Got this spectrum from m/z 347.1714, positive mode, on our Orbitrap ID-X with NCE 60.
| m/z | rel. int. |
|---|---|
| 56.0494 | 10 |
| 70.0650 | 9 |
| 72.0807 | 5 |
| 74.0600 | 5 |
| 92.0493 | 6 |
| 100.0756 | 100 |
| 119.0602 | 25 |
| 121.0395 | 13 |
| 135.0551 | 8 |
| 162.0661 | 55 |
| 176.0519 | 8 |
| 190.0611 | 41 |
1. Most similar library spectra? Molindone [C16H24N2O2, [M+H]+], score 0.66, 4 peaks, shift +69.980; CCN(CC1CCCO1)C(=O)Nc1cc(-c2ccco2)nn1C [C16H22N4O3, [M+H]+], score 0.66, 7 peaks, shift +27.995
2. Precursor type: [M+H]+
3. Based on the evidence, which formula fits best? C17H22N4O4
4. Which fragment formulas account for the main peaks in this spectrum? 190.0611 C9H8N3O2+, 162.0661 C8H8N3O+, 121.0395 C6H5N2O+, 119.0602 C7H7N2+, 100.0756 C5H10NO+
5. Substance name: N-[3-(furan-2-yl)-1-methyl-1H-pyrazol-5-yl]-1,8-dioxa-4-azaspiro[5.5]undecane-4-carboxamide
6. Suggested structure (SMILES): Cn1nc(-c2ccco2)cc1NC(=O)N1CCOC2(CCCOC2)C1
